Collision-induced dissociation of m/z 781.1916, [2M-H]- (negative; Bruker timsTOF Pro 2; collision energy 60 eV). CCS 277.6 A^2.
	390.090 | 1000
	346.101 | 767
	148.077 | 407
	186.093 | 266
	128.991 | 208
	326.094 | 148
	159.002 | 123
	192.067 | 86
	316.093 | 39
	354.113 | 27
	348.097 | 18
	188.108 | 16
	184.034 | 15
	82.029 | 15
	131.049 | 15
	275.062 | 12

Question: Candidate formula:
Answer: C20H19ClFNO4
Question: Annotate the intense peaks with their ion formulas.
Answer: 186.093 C12H12NO-, 148.077 C9H10NO-, 128.991 C6H3ClF-
Question: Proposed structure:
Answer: O=C(CCc1ccc(C(=O)O)cc1)NC1CCOC1c1ccc(Cl)c(F)c1
Question: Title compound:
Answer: 4-(2-{[2-(4-chloro-3-fluorophenyl)oxolan-3-yl]carbamoyl}ethyl)benzoic acid
